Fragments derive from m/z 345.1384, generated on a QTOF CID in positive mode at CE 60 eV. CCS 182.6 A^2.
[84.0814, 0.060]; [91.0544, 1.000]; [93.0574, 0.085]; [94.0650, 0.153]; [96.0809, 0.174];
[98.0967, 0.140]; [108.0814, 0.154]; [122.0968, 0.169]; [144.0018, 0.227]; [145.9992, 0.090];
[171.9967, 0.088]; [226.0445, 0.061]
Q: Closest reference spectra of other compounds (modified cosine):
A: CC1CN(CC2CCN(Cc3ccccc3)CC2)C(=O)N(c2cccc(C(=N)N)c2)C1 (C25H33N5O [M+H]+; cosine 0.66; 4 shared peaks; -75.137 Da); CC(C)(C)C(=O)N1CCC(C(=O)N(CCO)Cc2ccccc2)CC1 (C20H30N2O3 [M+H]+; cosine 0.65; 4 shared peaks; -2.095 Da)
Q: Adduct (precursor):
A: [M+H]+
Q: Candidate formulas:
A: C25H16N2 (-0.7 ppm), C16H22ClFN2O3 (+2.4 ppm), C15H27Cl2FO3 (-2.9 ppm), C15H25N2O3PS (-3.6 ppm), C14H30ClO3PS (-8.9 ppm); 72 CHNOPSFCl formulas within 10 ppm
Q: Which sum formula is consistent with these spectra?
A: C16H22ClFN2O3
Q: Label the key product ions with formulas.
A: 98.0967 C6H12N+, 96.0809 C6H10N+, 94.0650 C6H8N+
Q: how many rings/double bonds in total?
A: 6
Q: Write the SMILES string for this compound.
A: Clc1cc(NC(=O)C2CCN(CC(O)COC)CC2)ccc1F
